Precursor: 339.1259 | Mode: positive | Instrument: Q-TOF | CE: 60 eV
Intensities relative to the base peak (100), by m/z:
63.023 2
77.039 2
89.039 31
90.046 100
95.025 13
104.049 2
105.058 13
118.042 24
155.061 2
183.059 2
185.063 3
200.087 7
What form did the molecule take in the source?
[M+H]+
So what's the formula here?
C18H15FN4O2
Propose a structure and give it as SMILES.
c1cc(F)ccc1NC(=O)c1ccc(CNC(=O)c2cc[nH]n2)cc1
